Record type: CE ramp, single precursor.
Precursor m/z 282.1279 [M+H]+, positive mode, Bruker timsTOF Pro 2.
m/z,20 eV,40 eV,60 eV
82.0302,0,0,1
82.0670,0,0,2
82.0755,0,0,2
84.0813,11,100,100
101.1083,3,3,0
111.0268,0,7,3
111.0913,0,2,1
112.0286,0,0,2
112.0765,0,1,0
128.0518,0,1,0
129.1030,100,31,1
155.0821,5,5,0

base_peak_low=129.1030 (C6H13N2O+); base_peak_high=84.0813 (C5H10N+)
Question: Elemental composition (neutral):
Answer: C13H19N3O2S
Question: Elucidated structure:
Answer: O=C(NCCc1cccs1)NC1CCCCNC1=O
